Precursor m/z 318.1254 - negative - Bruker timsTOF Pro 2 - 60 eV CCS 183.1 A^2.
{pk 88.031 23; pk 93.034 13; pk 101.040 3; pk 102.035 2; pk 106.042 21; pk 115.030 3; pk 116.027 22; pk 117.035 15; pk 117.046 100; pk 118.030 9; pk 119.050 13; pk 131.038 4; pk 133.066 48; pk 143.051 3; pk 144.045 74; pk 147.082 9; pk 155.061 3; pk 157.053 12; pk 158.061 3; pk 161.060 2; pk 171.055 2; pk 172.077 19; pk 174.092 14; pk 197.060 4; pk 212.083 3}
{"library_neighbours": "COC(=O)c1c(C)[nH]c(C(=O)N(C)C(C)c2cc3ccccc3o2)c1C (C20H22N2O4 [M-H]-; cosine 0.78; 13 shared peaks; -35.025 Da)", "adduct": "[M-H]-", "formula": "C19H17N3O2", "smiles": "CC(c1cc2ccccc2o1)N(C)C(=O)c1n[nH]c2ccccc12"}
